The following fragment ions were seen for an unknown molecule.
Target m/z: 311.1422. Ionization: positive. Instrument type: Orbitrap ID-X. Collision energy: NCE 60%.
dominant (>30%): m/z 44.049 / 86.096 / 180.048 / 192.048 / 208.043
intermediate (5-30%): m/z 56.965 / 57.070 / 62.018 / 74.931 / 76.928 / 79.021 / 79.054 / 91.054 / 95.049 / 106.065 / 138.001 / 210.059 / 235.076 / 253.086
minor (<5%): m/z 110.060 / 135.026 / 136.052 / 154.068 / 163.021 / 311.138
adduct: [M+H]+
precursor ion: C15H23N2O3S+
fragments: 208.043 C10H10NO2S+, 192.048 C10H10NOS+, 180.048 C9H10NOS+, 86.096 C5H12N+, 44.049 C2H6N+
formula: C15H22N2O3S
groups: carboxylic acid; amide; secondary amine; thiophene
smiles: CCCCNCC(=O)Nc1sc2c(c1C(=O)O)CCCC2
